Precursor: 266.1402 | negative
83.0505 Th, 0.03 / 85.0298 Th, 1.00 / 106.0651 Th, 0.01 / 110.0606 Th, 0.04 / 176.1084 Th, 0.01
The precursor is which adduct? [M-H]-
Formula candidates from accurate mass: C14H21NO4 (+1.6 ppm), C15H17N5 (-3.4 ppm), C9H22ClN5O2 (+4.8 ppm), C7H18FN7O3 (+7.3 ppm), C12H18FN5O (-7.7 ppm); 11 CHNOPSFCl formulas within 10 ppm
What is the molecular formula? C14H21NO4
Fragment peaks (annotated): 110.0606 C6H8NO-, 85.0298 C4H5O2-, 83.0505 C5H7O-
Elucidated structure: O=C(O)C1CC1C(=O)N1CCOC2(CCCCC2)C1
Putative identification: 2-{1-oxa-4-azaspiro[5.5]undecane-4-carbonyl}cyclopropane-1-carboxylic acid
Which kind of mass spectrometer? Bruker timsTOF Pro 2
Energy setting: 60 eV
CCS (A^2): 163.0
